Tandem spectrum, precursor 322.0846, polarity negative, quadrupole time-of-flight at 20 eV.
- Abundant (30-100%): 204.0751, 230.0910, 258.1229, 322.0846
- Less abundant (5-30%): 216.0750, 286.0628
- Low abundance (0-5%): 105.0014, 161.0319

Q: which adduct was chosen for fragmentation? [M-H]-. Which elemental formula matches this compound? C12H16F3N3O2S. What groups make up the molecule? sulfone; tertiary amine; pyridine; trifluoromethyl. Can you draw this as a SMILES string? c1cc(NCCN2CCS(=O)(=O)CC2)ncc1C(F)(F)F.
